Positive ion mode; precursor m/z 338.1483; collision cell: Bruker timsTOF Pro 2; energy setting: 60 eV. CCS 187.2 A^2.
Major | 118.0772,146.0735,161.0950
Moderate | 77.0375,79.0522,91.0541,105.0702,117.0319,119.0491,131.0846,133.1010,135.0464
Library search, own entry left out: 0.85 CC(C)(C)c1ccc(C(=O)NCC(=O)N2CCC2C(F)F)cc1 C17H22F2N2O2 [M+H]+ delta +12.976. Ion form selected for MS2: [M+Na]+. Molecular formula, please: C17H21N3O3. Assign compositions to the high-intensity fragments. 161.0950 C11H13O+, 133.1010 C10H13+, 131.0846 C10H11+, 119.0491 C8H7O+, 118.0772 C9H10+, 117.0319 C6H6NaO+, 91.0541 C7H7+, 77.0375 C6H5+. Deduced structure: Cn1nccc1C(=O)NCc1cccc(C(=O)OC(C)(C)C)c1. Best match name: tert-butyl 3-{[(1-methyl-1H-pyrazol-5-yl)formamido]methyl}benzoate.
